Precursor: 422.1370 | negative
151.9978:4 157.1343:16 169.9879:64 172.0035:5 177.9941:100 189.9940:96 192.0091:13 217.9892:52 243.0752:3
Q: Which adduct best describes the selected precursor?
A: [M+HCOO]-
Q: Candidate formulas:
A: C16H22F3N3O2S (+0.8 ppm), C10H27N5O6S2 (-3.9 ppm), C11H17F2N9O4 (+4.4 ppm), C15H30Cl2FNO2S (+7.9 ppm), C19H19N7S (-9.2 ppm); 106 CHNOPSFCl formulas within 10 ppm
Q: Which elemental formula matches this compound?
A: C16H22F3N3O2S
Q: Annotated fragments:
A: 189.9940 C7H3F3NS-; 177.9941 C6H3F3NS-; 169.9879 C7H2F2NS-
Q: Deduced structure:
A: CCN(CC(=O)NC(C)(C)C)C(=O)CSc1ccc(C(F)(F)F)cn1
Q: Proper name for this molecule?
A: N-tert-butyl-2-(N-ethyl-2-{[5-(trifluoromethyl)pyridin-2-yl]sulfanyl}acetamido)acetamide
Q: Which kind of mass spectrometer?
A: Bruker timsTOF Pro 2
Q: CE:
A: 40 eV
Q: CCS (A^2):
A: 195.0
